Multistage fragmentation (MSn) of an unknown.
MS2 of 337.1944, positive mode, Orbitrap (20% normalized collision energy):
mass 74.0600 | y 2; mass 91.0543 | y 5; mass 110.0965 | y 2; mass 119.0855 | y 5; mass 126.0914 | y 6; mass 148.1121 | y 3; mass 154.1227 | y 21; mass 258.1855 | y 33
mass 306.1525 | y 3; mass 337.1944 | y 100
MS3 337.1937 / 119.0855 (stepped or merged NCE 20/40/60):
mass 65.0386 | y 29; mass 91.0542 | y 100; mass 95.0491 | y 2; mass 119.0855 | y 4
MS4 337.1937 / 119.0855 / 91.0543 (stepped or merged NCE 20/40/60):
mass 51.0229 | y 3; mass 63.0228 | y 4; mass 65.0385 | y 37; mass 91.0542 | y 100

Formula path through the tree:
C18H29N2O2S+, minus C9H18N2O2S gives C9H11+, minus C2H4 gives C7H7+
1. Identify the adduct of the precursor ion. [M+H]+
2. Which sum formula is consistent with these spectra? C18H28N2O2S
3. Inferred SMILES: CN=S1(=O)CCC2(CC1)CN(CC(C)c1ccccc1)CCO2
